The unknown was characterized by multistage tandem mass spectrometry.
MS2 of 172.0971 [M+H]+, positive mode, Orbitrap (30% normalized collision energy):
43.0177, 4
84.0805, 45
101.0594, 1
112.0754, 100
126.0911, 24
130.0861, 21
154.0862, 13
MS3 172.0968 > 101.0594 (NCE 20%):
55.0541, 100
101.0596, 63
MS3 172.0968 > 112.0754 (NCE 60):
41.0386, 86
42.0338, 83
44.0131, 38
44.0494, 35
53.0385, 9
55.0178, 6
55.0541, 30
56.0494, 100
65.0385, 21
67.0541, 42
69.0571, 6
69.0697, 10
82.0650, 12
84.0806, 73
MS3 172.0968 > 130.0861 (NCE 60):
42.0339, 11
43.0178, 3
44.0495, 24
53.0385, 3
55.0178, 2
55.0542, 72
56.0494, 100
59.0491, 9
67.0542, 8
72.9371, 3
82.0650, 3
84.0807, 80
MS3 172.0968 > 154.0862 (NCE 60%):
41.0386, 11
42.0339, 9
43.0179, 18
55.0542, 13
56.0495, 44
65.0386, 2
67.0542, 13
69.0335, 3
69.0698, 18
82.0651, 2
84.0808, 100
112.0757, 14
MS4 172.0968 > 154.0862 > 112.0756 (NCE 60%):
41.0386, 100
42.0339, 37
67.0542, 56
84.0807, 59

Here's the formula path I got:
C8H14NO3+ -(C3H5NO)-> C5H9O2+
C8H14NO3+ -(C2H4O2)-> C6H10NO+
C8H14NO3+ -(C2H2O)-> C6H12NO2+
C8H14NO3+ -(H2O)-> C8H12NO2+ -(C2H2O)-> C6H10NO+
{"formula": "C8H13NO3", "smiles": "CC(=O)N1CCCC(C(=O)O)C1"}
